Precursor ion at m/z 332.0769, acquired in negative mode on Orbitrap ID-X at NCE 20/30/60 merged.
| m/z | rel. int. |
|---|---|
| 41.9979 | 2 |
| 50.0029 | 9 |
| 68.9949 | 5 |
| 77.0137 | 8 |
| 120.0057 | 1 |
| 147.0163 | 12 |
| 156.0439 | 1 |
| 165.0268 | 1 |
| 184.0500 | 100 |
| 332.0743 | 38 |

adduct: [M-H]-
formula: C15H10F3N5O
smiles: n1c(C(F)(F)F)ccnc1C(=O)Nc1ccc(-c2ccn[nH]2)cc1
